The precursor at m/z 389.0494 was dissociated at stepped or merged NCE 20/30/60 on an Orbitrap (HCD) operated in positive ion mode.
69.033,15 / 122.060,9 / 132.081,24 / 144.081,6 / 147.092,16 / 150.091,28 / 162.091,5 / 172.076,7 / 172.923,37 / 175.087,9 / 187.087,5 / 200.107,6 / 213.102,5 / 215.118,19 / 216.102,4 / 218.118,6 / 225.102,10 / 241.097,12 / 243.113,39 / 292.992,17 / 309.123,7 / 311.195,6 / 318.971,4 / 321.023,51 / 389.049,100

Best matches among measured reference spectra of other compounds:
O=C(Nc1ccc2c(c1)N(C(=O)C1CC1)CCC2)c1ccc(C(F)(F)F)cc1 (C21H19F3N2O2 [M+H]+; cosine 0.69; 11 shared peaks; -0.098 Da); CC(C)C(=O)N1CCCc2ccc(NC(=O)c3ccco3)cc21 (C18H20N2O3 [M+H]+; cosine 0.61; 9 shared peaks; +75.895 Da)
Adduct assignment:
[M+H]+
Molecular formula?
C18H17BrN2O3
Proposed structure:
O=C(Nc1ccc2c(c1)N(C(=O)C1CC1)CCC2)c1ccc(Br)o1
